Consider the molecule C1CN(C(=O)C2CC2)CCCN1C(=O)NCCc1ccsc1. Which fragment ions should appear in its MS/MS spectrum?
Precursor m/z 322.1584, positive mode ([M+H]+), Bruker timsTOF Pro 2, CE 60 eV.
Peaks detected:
```
- 101.1082=100 C5H13N2+
- 127.0873=33 C6H11N2O+
- 84.0814=23 C5H10N+
- 111.0272=13 C6H7S+
- 126.0915=9 C7H12NO+
- 69.0344=7 C4H5O+
- 99.0919=7 C5H11N2+
- 99.0561=5 C4H7N2O+
- 73.0766=5 C3H9N2+
- 77.0395=3
- 84.0449=3 C4H6NO+
- 98.0607=3 C5H8NO+
```
